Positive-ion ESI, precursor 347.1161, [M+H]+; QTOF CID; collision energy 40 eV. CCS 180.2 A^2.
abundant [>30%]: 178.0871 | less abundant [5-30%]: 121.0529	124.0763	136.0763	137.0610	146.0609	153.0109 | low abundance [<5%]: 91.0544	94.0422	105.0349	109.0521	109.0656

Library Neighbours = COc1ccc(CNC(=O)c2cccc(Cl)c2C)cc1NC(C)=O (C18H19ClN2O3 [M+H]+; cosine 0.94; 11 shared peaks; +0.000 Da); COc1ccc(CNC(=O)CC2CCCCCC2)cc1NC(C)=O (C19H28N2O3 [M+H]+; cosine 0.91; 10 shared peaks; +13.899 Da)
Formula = C18H19ClN2O3
Precursor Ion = C18H20ClN2O3+
Fragments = 178.0871 C10H12NO2+; 146.0609 C9H8NO+; 136.0763 C8H10NO+
Groups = amide, methoxy, benzene ring, aryl chloride
Smiles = COc1ccc(CNC(=O)c2ccc(C)cc2Cl)cc1NC(C)=O
